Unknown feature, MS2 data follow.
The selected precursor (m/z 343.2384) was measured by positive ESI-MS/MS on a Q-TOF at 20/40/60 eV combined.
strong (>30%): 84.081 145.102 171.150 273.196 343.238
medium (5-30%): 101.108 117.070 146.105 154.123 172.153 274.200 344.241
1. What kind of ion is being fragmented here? [M+H]+
2. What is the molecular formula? C21H30N2O2
3. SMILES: CC(C)C(=O)N1CCC(NC(=O)Cc2ccc3c(c2)CCCC3)CC1
